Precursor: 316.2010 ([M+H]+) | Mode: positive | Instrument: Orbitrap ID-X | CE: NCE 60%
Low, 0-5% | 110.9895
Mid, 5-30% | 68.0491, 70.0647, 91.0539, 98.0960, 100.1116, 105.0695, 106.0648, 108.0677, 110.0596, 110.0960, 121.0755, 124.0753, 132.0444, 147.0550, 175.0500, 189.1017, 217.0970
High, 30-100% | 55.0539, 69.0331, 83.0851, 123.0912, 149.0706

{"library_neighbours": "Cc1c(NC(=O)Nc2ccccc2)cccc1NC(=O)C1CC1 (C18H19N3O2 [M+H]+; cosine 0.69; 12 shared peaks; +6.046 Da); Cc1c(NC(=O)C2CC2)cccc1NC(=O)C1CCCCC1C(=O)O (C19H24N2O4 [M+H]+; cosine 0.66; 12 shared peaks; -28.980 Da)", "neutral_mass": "315.1947", "candidate_formulas": "C15H29ClF3N (-1.1 ppm), C11H22FN9O (+1.9 ppm), C18H25N3O2 (-3.0 ppm); 9 CHNOPSFCl formulas within 5 ppm", "formula": "C18H25N3O2", "precursor_ion": "C18H26N3O2+", "fragments": "149.0706 C8H9N2O+; 123.0912 C7H11N2+; 69.0331 C4H5O+", "rdbe": "8", "groups": "amide; urea; benzene ring", "smiles": "Cc1ccc(NC(=O)NC2CCCCC2)cc1NC(=O)C1CC1"}
